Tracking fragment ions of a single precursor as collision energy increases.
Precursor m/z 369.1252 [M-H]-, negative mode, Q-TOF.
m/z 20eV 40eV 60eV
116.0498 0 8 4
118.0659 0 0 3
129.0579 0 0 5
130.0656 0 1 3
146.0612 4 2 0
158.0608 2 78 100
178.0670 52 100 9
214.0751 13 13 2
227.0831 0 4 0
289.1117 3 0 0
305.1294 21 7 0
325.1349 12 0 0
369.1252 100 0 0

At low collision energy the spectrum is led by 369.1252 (C20H18FN2O4-); at high energy, 158.0608 (C10H8NO-) takes over.
Based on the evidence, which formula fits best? C20H19FN2O4
Propose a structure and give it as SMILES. O=C(NC(Cc1ccccc1)C(=O)O)c1cc(N2CCCC2=O)ccc1F
What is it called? (2R)-2-{[2-fluoro-5-(2-oxopyrrolidin-1-yl)phenyl]formamido}-3-phenylpropanoic acid
